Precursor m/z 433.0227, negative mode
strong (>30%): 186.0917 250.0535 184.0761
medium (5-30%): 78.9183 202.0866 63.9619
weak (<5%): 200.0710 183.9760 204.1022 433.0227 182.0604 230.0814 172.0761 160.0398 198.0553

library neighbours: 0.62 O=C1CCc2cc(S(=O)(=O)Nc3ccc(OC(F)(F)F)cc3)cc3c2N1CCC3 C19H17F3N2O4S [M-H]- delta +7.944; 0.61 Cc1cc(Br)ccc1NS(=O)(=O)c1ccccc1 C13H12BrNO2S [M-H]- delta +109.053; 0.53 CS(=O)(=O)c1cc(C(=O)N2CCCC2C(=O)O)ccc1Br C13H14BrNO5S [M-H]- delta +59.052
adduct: [M-H]-
formula: C19H19BrN2O3S
rdbe: 11
smiles: Cc1cc(Br)ccc1NS(=O)(=O)c1cc2c3c(c1)CCC(=O)N3CCC2
instrument: Orbitrap ID-X
collision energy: 60% (normalized)
